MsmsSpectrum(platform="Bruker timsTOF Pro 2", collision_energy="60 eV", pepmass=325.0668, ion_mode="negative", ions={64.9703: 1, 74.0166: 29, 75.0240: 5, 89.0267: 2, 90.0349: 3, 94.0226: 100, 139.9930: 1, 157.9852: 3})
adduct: [M-H]-
formula: C14H15FN2O4S
smiles: N#CCCN(CC1CC1)S(=O)(=O)c1ccc(C(=O)O)cc1F
